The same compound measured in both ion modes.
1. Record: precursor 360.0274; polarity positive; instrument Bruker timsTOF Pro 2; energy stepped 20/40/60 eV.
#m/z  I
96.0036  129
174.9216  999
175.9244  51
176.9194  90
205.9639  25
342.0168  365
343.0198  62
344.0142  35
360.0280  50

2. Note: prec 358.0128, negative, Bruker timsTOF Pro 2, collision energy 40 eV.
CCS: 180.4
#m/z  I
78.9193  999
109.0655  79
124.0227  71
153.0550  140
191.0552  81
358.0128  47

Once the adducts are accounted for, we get 359.0201 from 360.0274 as [M+H]+; 359.0201 from 358.0128 as [M-H]-.
{"formula": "C14H18BrNO3S", "fragments": "from the [M+H]+ precursor, 342.0168 C14H17BrNO2S+; 174.9216 C5H4BrS+; 96.0036 C5H4S+", "smiles": "CN(Cc1csc(Br)c1)C(=O)C1CCCC(C(=O)O)C1", "name": "3-{[(5-bromothiophen-3-yl)methyl](methyl)carbamoyl}cyclohexane-1-carboxylic acid"}
